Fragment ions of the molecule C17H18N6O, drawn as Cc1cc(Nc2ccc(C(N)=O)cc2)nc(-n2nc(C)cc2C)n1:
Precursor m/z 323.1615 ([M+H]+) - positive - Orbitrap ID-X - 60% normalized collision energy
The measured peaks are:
tall (> 30 %) | 210.066
medium (5–30 %) | 227.093	184.087	182.072	169.040	155.060	97.076
short (≤ 5 %) | 306.135	186.066	143.060	122.071	103.018
